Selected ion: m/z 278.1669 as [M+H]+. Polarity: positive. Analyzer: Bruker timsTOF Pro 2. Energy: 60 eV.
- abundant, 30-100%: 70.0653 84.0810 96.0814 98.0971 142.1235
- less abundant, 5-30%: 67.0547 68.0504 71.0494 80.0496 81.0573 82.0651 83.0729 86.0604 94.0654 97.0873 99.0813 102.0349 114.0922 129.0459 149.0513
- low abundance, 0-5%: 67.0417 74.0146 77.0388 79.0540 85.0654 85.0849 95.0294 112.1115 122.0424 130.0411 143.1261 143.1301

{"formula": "C15H20FN3O", "groups": "tertiary amine, benzene ring, piperidine, imidazole, aryl fluoride", "smiles": "CCOC1CCCN(Cc2nc3c(F)cccc3[nH]2)C1"}
